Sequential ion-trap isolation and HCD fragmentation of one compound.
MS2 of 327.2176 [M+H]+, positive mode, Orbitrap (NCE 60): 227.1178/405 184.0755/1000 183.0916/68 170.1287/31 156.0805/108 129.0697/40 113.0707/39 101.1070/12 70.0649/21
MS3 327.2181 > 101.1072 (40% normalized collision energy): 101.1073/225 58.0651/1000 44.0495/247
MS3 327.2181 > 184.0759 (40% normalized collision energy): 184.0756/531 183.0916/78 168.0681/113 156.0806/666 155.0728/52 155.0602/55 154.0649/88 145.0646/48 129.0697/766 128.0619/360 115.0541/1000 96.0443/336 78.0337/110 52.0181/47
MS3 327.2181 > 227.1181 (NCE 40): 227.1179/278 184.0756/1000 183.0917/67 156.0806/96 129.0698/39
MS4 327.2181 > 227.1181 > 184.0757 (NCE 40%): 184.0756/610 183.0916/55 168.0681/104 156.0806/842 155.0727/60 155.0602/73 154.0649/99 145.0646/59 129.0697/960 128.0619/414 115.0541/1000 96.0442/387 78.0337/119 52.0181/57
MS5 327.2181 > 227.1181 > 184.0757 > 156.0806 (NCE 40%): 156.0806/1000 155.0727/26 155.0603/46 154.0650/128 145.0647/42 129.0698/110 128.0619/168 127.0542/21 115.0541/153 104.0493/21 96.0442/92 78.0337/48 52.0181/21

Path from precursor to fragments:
C19H27N4O+ -(C14H14N2O)-> C5H13N2+
C19H27N4O+ -(C7H17N3)-> C12H10NO+
C19H27N4O+ -(C5H12N2)-> C14H15N2O+ -(C2H5N)-> C12H10NO+ -(CO)-> C11H10N+
What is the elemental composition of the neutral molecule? C19H26N4O
Identify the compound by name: 1-METHYL-N-[2-(4-METHYLPIPERAZIN-1-YL)ETHYL]-4-PHENYL-1H-PYRROLE-2-CARBOXAMIDE
Compound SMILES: N1(C)CCN(CCNC(=O)c2cc(-c3ccccc3)cn2C)CC1
